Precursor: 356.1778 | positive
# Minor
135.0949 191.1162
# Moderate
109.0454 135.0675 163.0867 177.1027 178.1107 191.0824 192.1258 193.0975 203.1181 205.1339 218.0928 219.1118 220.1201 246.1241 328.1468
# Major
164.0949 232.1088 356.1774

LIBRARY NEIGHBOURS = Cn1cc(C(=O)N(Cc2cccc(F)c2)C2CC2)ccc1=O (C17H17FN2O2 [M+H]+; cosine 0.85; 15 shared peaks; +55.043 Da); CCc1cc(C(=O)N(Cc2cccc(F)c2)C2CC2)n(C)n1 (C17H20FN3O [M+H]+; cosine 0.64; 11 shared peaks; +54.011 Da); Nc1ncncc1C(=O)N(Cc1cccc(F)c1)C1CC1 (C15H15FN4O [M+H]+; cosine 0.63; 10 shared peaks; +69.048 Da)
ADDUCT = [M+H]+
CANDIDATE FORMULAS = C15H25F4N3S (0.0 ppm), C13H22FN9S (+0.7 ppm), C20H22FN3O2 (+2.6 ppm), C23H21N3O (+5.8 ppm), C17H23F6N (-8.3 ppm); 46 CHNOPSFCl formulas within 10 ppm
FORMULA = C20H22FN3O2
SMILES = O=C(c1cncc(N2CCOCC2)c1)N(Cc1ccccc1F)C1CC1
INSTRUMENT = Bruker timsTOF Pro 2
COLLISION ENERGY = 40 eV
CCS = 188.6
